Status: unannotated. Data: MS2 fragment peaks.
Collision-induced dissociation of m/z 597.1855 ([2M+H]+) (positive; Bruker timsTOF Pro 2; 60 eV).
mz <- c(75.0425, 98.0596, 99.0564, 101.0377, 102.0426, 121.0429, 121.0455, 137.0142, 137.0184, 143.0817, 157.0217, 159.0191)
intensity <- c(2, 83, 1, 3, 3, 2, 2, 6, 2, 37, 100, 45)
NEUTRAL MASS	298.0884
PRECURSOR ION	C28H33Cl2F2N4O4+
FRAGMENTS	157.0217 C8H7ClF+; 143.0817 C6H11N2O2+; 98.0596 C5H8NO+
FORMULA	C14H16ClFN2O2
RDBE	7
GROUPS	amide; lactam; benzene ring; aryl fluoride; aryl chloride
SMILES	c1c(F)ccc(C(C)NC(=O)C2CCCC(=O)N2)c1Cl
